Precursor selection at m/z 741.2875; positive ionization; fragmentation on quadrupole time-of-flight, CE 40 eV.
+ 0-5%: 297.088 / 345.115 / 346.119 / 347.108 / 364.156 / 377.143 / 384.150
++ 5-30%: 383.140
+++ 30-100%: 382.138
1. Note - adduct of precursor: [2M+Na]+
2. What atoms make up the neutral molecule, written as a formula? C18H21N3O5
3. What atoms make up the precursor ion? C36H42N6NaO10+
4. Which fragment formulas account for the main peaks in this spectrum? 382.138 C18H21N3NaO5+
5. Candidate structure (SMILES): C1(CC(=O)O)CN(C(=O)c2ccccc2-c2nc(C(C)C)no2)CCO1
